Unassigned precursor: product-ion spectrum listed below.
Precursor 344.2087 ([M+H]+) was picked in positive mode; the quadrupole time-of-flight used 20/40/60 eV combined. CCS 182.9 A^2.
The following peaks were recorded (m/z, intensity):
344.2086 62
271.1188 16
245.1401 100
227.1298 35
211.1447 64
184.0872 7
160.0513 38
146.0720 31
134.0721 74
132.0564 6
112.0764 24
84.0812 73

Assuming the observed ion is [M+H]+, M is 344.2087 - 1.0073 = 343.2014 Da.
29 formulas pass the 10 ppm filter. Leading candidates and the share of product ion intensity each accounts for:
C9H27FN9O2P +1.4 ppm, 82%
C18H25N5O2 +1.7 ppm, 100%
C16H30N3O3P -3.1 ppm, 82%
C13H26ClN9 +4.2 ppm, 78%
Final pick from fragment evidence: C18H25N5O2, at +1.7 ppm, RDBE 9.
Assigned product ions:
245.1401 C13H17N4O+, loss of C5H9NO
211.1447 C11H19N2O2+, loss of C7H7N3
160.0513 C8H6N3O+, loss of C10H20N2O
134.0721 C7H8N3+, loss of C11H18N2O2
84.0812 C5H10N+, loss of C13H16N4O2; tetrahydropyridinium (piperidine type)
Solution: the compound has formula C18H25N5O2 and SMILES CC(C)CNC(=O)N1CCCC(C(=O)Nc2cccc3[nH]cnc23)C1.
